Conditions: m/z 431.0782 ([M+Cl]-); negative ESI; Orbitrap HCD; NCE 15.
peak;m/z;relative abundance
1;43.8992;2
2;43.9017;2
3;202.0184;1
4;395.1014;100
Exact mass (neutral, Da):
396.1102
Possible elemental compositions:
C17H13FN8O3 (-1.7 ppm), C19H17ClN6O2 (-3.4 ppm), C12H25FO11S (-3.4 ppm), C12H21F4N2O6P (+3.7 ppm); 93 CHNOPSFCl formulas within 5 ppm
Identify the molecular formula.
C19H17ClN6O2
Assign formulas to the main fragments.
395.1014 C19H16ClN6O2-
Contained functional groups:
amide, ketone, nitrile, benzene ring, pyrazole, aryl chloride
Annotated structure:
CC(=O)c1cc(C(=O)NC(C)Cn2ccc(-c3ccc(C#N)c(Cl)c3)n2)[nH]n1
